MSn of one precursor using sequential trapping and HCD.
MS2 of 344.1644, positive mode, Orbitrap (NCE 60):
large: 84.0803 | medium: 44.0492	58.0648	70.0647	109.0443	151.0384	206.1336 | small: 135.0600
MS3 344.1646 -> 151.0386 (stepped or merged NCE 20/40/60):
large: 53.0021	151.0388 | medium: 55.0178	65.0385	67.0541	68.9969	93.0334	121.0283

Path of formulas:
C20H23FNO3+ -(C12H16FN)-> C8H7O3+
So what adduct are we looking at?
[M+H]+
Neutral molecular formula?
C20H22FNO3
Library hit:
N-Methylparoxetine
Suggested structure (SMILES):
CN1CCC(c2ccc(F)cc2)C(COc2ccc3c(c2)OCO3)C1
